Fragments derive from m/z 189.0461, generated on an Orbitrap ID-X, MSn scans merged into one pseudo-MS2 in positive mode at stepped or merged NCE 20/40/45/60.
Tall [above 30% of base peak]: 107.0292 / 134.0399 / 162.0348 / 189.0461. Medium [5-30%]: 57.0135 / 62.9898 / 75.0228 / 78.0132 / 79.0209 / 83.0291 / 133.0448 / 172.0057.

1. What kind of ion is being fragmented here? [M+H-H2O]+
2. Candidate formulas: C10H7FN2O2 (+1.1 ppm), C12H11ClO (-2.2 ppm), C7H8F2N2O3 (-4.4 ppm); 6 CHNOPSFCl formulas within 5 ppm
3. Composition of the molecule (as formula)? C10H7FN2O2
4. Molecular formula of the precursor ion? C10H6FN2O+
5. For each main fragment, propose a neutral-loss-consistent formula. 75.0228 C6H3+
6. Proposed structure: O=C(O)c1cn[nH]c1-c1ccc(F)cc1
